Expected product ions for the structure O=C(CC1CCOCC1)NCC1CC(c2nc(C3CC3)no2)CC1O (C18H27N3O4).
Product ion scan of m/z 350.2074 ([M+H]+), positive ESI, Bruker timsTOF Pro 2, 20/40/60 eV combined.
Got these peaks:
> 30 %	83.050, 189.103, 206.130, 224.140, 332.198, 350.208
5–30 %	77.039, 79.055, 107.050, 127.076
≤ 5 %	81.071, 124.077, 177.103
Ion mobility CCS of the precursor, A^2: 183.9
